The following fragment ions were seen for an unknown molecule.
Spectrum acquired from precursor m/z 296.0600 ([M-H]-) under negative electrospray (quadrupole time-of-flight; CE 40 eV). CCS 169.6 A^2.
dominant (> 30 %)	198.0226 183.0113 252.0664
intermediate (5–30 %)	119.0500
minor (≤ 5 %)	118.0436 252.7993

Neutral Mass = 297.0671
Formula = C13H15NO5S
Rdbe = 7
Groups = carboxylic acid, sulfonamide, benzene ring, pyrrolidine
Smiles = c1cc(S(=O)(=O)N2CCC(C(=O)O)C2)cc2c1OCC2
Name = 1-(2,3-dihydro-1-benzofuran-5-sulfonyl)pyrrolidine-3-carboxylic acid
